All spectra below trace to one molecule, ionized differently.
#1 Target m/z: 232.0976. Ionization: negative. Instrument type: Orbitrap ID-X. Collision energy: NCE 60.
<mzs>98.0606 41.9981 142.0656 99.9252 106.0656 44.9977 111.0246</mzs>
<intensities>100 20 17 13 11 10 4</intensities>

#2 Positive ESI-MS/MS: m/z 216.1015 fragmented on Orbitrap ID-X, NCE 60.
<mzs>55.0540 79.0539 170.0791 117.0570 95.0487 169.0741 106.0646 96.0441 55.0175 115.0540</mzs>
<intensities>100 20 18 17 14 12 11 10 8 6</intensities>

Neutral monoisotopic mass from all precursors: 233.1049 from 232.0976 as [M-H]-; 233.1048 from 216.1015 as [M+H-H2O]+.
1. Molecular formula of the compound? C13H15NO3
2. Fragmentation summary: from the [M-H]- precursor, 142.0656 C10H8N-; 106.0656 C7H8N-; 98.0606 C5H8NO-; 44.9977 CHO2-; 41.9981 CNO-
3. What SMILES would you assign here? Cc1ccc(C(=O)O)cc1NC(=O)C1CCC1
